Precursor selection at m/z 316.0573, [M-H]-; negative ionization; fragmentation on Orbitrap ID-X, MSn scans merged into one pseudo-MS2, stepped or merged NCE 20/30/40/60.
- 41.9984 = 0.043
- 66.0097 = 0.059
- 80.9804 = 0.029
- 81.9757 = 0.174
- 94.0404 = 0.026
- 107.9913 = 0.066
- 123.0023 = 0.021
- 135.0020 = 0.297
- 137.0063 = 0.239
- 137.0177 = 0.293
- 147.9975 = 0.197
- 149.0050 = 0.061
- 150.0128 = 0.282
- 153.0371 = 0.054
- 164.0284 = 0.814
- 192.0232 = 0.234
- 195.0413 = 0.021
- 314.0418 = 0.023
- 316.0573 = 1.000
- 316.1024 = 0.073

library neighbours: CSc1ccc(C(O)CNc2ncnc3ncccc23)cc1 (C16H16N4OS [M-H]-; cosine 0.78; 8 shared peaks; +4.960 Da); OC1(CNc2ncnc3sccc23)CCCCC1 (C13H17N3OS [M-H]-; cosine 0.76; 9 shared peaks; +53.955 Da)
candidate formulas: C12H13F2N3O3S (0.0 ppm), C10H7F4N7O (-0.8 ppm), C17H16ClNOS (+1.5 ppm), C15H15N3OS2 (-3.4 ppm), C8H17Cl2N5O4 (-3.7 ppm); 31 CHNOPSFCl formulas within 5 ppm
formula: C15H15N3OS2
smiles: CSc1ccc(C(O)CNc2ncnc3ccsc23)cc1
